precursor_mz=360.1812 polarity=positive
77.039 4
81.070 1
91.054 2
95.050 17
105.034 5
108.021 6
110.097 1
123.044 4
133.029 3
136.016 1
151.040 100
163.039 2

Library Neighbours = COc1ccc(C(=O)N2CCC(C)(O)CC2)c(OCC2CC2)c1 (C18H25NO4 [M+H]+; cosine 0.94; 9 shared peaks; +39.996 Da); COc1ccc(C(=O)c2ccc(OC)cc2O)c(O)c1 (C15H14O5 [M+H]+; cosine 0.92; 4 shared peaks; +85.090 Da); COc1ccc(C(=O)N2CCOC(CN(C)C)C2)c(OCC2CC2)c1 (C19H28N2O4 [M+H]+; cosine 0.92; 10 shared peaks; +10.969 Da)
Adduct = [M+H]+
Formula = C20H25NO5
Groups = carboxylic acid, amide, methoxy, benzene ring, pyrrolidine
Smiles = COc1ccc(C(=O)N2CC(C(=O)O)C(C3CC3)C2)c(OCC2CC2)c1
Name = (3R,4R)-4-cyclopropyl-1-[2-(cyclopropylmethoxy)-4-methoxybenzoyl]pyrrolidine-3-carboxylic acid
Instrument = Bruker timsTOF Pro 2
Collision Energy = 60 eV
Ccs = 186.9
